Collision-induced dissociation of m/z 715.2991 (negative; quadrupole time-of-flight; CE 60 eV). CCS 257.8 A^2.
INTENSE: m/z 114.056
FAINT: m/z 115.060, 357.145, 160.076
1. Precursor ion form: [2M-H]-
2. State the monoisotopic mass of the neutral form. 358.1529
3. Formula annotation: C19H22N2O5
4. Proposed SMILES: Cc1noc(C)c1COc1ccc(CC(=O)N2CCCC2C(=O)O)cc1
5. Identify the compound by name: (2R)-1-(2-{4-[(3,5-dimethyl-1,2-oxazol-4-yl)methoxy]phenyl}acetyl)pyrrolidine-2-carboxylic acid
